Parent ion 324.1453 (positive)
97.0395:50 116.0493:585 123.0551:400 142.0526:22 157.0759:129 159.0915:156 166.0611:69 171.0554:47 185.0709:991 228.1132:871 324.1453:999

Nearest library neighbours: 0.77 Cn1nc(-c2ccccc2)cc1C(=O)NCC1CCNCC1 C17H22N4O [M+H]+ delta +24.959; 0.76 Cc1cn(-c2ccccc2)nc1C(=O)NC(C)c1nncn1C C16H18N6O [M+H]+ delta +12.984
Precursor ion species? [M+H]+
Formulas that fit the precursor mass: C13H22FNO7 (0.0 ppm), C17H17N5O2 (-0.6 ppm), C12H17F4N5O (+3.4 ppm), C16H21NO6 (+3.5 ppm), C14H18FN5O3 (-4.2 ppm); 17 CHNOPSFCl formulas within 5 ppm
Determine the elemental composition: C17H17N5O2
Major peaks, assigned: 228.1132 C13H14N3O+; 185.0709 C11H9N2O+; 123.0551 C6H7N2O+
Please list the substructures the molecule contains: amide; benzene ring; pyrazole
Give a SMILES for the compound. Cn1nc(-c2ccccc2)cc1C(=O)NCCn1ncccc1=O
Which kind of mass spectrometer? Orbitrap ID-X
Collision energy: NCE 20/30/60 merged
